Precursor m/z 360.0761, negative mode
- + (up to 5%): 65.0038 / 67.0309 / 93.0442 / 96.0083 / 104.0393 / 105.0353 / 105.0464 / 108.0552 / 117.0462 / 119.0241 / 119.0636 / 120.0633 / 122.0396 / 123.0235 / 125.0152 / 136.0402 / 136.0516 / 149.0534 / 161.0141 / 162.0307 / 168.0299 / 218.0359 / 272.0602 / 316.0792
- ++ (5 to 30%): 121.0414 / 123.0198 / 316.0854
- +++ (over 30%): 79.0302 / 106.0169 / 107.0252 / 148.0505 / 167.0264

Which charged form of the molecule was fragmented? [M-H]-. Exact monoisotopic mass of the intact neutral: 361.0829. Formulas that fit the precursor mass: C17H16ClN3O4 (+1.2 ppm), C15H21ClNO5P (-3.4 ppm), C18H11N5O4 (+6.3 ppm); 115 CHNOPSFCl formulas within 10 ppm. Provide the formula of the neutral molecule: C17H16ClN3O4. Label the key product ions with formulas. 316.0854 C16H15ClN3O2-; 167.0264 C9H8ClO-; 148.0505 C7H6N3O-; 123.0198 C5H3N2O2-; 119.0241 C6H3N2O-; 107.0252 C5H3N2O-; 79.0302 C4H3N2-. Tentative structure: CC1C(c2cccc(Cl)c2)OCCN1C(=O)c1cnc(C(=O)O)cn1. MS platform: Bruker timsTOF Pro 2. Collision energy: 40 eV. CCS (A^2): 191.0.
